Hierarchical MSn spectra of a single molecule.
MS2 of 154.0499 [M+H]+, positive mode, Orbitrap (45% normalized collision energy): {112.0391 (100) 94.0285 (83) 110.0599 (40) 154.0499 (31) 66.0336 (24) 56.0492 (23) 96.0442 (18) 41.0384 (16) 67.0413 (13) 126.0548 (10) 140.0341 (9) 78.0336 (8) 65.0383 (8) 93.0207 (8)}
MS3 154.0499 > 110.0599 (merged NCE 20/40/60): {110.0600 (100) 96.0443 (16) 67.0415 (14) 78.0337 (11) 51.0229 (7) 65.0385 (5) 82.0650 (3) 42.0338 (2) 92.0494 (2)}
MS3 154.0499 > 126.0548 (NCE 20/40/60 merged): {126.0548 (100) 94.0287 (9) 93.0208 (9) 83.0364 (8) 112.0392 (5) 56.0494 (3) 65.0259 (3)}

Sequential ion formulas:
C7H8NO3+ -(CO2)-> C6H8NO+
C7H8NO3+ -(CO)-> C6H8NO2+
{"formula": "C7H7NO3", "smiles": "Cn1c(C(=O)O)cccc1=O"}
